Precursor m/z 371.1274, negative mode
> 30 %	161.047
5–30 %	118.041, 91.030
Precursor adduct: [M-H]-
Candidate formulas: C20H16N6O2 (+3.2 ppm), C16H24ClF3O4 (+8.5 ppm), C13H21N6O5P (+9.6 ppm); 106 CHNOPSFCl formulas within 10 ppm
Elemental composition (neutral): C20H16N6O2
Propose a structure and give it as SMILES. O=C(Nc1cc(-c2ccncc2)ccc1C)c1ccnc2c(C(N)=O)cnn12
MS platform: Bruker timsTOF Pro 2
Which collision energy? 40 eV
Collision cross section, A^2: 196.0
